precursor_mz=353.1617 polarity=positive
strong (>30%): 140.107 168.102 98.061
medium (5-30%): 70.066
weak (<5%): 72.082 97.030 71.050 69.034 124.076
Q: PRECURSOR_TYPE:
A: [M+H]+
Q: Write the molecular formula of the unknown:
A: C19H20N4O3
Q: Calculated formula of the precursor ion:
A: C19H21N4O3+
Q: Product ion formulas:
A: 168.102 C9H14NO2+, 140.107 C8H14NO+, 98.061 C5H8NO+, 72.082 C4H10N+, 70.066 C4H8N+
Q: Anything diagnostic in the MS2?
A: 70.066 = pyrrolinium (proline/pyrrolidine immonium)
Q: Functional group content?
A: amide; benzene ring; indole; pyrrolidine
Q: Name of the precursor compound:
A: rac-2-{5-[(2R,5S)-5-(pyrrolidine-1-carbonyl)oxolan-2-yl]-1,2,4-oxadiazol-3-yl}-1H-indole
Q: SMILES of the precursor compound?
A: O=C(C1CCC(c2nc(-c3cc4ccccc4[nH]3)no2)O1)N1CCCC1
Q: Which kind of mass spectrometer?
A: Bruker timsTOF Pro 2
Q: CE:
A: 40 eV
